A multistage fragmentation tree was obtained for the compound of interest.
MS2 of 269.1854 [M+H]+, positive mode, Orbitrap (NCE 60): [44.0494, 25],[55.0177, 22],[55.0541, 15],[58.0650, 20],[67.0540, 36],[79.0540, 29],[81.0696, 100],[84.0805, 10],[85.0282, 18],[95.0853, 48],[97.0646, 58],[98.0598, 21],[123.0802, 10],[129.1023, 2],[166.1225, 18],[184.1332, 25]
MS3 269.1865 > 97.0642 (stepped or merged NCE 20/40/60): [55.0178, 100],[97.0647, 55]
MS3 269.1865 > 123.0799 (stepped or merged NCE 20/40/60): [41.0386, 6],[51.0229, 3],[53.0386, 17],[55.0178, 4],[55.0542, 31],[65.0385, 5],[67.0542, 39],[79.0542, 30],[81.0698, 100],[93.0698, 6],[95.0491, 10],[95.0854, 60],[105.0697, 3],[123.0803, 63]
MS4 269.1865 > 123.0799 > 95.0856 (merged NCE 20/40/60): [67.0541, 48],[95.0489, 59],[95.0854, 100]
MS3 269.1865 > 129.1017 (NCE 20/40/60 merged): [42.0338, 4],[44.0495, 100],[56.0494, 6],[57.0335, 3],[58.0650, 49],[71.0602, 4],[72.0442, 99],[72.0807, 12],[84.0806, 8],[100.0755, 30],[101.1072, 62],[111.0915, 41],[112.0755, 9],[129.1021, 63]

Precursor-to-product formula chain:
C14H25N2O3+ -(C8H16N2O2)-> C6H9O+
C14H25N2O3+ -(C6H14N2O2)-> C8H11O+ -(CO)-> C7H11+
C14H25N2O3+ -(C8H12O2)-> C6H13N2O+
FORMULA: C14H24N2O3
SMILES: CCC1C(=O)NCCN1C(=O)CCC1CCCCO1
